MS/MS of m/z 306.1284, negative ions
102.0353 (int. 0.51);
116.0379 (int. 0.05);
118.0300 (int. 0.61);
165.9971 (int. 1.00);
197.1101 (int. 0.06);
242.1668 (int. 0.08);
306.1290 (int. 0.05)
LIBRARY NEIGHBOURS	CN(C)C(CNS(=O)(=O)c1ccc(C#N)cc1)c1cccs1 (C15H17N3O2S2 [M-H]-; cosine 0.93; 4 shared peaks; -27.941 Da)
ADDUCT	[M-H]-
NEUTRAL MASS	307.1354
CANDIDATE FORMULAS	C15H21N3O2S (+0.7 ppm), C12H22FN3O3S (-3.0 ppm), C7H17F4N7O2 (-7.5 ppm), C17H19F2NO2 (-8.8 ppm); 31 CHNOPSFCl formulas within 10 ppm
FORMULA	C15H21N3O2S
FRAGMENTS	165.9971 C7H4NO2S-, 102.0353 C7H4N-
NAME	4-cyano-N-{[1-(dimethylamino)cyclopentyl]methyl}benzene-1-sulfonamide
SMILES	CN(C)C1(CNS(=O)(=O)c2ccc(C#N)cc2)CCCC1
INSTRUMENT	Bruker timsTOF Pro 2
COLLISION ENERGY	40 eV
CCS	173.4
